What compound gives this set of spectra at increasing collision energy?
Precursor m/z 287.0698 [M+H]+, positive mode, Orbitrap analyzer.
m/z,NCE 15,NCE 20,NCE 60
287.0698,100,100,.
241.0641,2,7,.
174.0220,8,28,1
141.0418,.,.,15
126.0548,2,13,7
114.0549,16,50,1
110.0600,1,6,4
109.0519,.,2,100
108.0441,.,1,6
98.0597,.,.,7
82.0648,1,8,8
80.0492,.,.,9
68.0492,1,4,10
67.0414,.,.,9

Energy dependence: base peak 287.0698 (C11H15N2O5S+) at low CE -> 109.0519 (C6H7NO+) at high CE.
What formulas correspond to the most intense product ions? 174.0220 C6H8NO3S+, 114.0549 C5H8NO2+, 109.0519 C6H7NO+. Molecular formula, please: C11H14N2O5S. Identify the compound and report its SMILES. C=CCN(CC(=O)O)S(=O)(=O)c1cncc(OC)c1.
